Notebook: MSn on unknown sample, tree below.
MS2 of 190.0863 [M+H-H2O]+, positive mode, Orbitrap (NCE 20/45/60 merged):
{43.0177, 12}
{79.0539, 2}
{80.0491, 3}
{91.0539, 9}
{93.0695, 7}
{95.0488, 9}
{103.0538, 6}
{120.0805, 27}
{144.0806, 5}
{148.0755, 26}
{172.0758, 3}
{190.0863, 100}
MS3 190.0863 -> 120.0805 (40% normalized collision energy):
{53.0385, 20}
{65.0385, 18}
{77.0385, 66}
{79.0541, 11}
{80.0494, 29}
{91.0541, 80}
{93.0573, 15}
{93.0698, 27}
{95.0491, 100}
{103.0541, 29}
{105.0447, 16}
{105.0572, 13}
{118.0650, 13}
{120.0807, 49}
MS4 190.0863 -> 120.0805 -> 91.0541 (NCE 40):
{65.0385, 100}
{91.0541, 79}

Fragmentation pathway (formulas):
C11H12NO2+ -(C3H2O2)-> C8H10N+ -(CH3N)-> C7H7+
{"formula": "C11H13NO3", "smiles": "CC(=O)Nc1c(C)cc(C)cc1C(=O)O"}
